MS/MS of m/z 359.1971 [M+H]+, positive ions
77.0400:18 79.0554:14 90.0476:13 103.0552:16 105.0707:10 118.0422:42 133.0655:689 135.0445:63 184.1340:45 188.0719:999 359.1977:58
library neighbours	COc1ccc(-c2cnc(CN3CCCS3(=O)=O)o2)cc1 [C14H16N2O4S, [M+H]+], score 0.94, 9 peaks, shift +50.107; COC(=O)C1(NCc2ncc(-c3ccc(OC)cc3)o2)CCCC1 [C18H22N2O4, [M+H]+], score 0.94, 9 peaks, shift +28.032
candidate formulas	C20H26N2O4 (+1.6 ppm), C13H23F5N6 (-1.7 ppm), C15H24F2N6O2 (-8.5 ppm); 55 CHNOPSFCl formulas within 10 ppm
formula	C20H26N2O4
precursor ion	C20H27N2O4+
smiles	COc1ccc(-c2cnc(CN3CCOCC4(CCOCC4)C3)o2)cc1
instrument	Bruker timsTOF Pro 2
collision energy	stepped 20/40/60 eV
ccs	192.0
